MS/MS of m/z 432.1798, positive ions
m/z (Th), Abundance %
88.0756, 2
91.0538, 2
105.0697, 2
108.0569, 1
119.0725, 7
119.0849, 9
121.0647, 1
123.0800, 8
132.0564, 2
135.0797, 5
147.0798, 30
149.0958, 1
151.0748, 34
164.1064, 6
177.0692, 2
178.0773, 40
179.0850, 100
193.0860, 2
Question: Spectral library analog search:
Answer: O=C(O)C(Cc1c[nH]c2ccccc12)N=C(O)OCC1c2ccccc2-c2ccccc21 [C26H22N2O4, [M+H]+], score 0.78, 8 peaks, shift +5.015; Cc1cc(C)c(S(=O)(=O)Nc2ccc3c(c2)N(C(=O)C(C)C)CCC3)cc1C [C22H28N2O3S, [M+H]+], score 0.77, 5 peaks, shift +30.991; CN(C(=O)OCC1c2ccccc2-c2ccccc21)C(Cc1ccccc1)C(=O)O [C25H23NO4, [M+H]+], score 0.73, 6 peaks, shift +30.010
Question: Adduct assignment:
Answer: [M+H]+
Question: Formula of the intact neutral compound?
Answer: C26H25NO5
Question: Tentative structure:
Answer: c1(CC(NC(=O)OCC2c3ccccc3-c3ccccc32)C(=O)O)c(C)cc(O)cc1C
Question: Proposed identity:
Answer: Fmoc-D-2,6-Dimethyltyrosine
Question: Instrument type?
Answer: Orbitrap ID-X
Question: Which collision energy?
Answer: NCE 60%
